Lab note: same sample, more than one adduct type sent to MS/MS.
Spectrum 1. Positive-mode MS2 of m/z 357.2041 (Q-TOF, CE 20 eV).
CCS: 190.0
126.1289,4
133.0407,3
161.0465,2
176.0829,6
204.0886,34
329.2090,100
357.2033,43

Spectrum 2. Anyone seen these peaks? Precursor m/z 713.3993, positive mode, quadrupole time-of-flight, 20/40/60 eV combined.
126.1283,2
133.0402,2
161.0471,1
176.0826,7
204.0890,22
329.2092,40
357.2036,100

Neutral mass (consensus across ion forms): 356.1968 from 357.2041 as [M+H]+, 356.1960 from 713.3993 as [2M+H]+
- What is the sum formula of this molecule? C18H24N6O2
- Fragment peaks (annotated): from the [2M+H]+ precursor, 357.2036 C18H25N6O2+, 329.2092 C17H25N6O+, 204.0890 C9H10N5O+
- Structure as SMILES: Cn1nnc2cc(C(=O)N3CCNC(=O)C3CC3CCCCC3)cnc21
